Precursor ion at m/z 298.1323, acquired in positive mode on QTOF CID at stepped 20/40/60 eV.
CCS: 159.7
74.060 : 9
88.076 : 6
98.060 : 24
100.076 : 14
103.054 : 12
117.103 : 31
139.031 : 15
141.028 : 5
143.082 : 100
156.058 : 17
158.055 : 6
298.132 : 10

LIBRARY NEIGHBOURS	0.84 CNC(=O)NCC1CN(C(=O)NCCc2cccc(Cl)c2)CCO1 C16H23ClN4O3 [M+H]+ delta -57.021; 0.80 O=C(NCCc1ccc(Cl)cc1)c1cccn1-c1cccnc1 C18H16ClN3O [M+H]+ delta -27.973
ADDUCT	[M+H]+
CANDIDATE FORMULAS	C14H20ClN3O2 (+2.1 ppm), C10H13F2N9 (-4.0 ppm), C10H18F3N5S (+5.1 ppm), C7H17ClFN9O (+7.3 ppm); 28 CHNOPSFCl formulas within 10 ppm
FORMULA	C14H20ClN3O2
PRECURSOR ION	C14H21ClN3O2+
GROUPS	secondary amine; urea; benzene ring; morpholine; aryl chloride
SMILES	O=C(NCCc1cccc(Cl)c1)NCC1CNCCO1
NAME	3-[2-(3-chlorophenyl)ethyl]-1-[(morpholin-2-yl)methyl]urea
